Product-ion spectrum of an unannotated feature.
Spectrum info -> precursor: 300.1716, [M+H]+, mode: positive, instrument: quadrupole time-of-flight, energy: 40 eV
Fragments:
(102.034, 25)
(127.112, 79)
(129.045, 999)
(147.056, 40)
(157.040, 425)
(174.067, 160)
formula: C17H21N3O2
smiles: c12cccnc1c(C(=O)NC(C)(C)C1CCCCO1)ncc2
